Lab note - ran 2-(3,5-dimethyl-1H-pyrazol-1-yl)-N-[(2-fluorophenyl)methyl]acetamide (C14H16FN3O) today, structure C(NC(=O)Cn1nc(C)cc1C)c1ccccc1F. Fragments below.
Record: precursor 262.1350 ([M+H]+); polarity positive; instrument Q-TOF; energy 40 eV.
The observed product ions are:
**large (>30%)** 109.045
**medium (5-30%)** 83.029 109.076
**small (<5%)** 68.050 79.054 82.065 97.077 217.114
